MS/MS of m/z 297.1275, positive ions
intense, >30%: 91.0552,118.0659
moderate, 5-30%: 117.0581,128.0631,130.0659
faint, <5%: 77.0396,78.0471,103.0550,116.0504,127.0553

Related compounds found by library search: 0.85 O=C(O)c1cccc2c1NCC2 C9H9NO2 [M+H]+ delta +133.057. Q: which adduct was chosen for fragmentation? [M+H]+. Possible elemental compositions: C14H20N2O3S (+2.6 ppm), C12H22FO5P (+4.5 ppm), C17H16F4 (+4.8 ppm); 32 CHNOPSFCl formulas within 10 ppm. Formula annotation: C14H20N2O3S. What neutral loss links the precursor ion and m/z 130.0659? C5H13NO3S. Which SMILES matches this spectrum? O=S1(=O)CCCN1c1cccc(CNC2CCOC2)c1. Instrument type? Bruker timsTOF Pro 2. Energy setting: 60 eV. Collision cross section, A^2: 167.1.
